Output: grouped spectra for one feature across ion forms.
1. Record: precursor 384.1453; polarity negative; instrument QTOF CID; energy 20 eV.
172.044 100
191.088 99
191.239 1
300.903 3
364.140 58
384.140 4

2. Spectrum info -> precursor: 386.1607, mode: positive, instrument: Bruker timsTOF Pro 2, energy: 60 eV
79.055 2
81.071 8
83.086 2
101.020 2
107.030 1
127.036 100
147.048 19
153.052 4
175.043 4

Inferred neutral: 385.1526 from 384.1453 as [M-H]-; 385.1534 from 386.1607 as [M+H]+
Question: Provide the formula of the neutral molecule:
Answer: C19H25F2NO3S
Question: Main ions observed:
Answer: from the [M+H]+ precursor, 175.043 C7H11O3S+, 153.052 C9H7F2+, 147.048 C6H11O2S+, 127.036 C7H5F2+, 81.071 C6H9+
Question: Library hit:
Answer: N-[1-(2,4-difluorophenyl)cyclohexyl]-2-(1,1-dioxo-1lambda6-thian-3-yl)acetamide
Question: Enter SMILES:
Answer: O=C(CC1CCCS(=O)(=O)C1)NC1(c2ccc(F)cc2F)CCCCC1
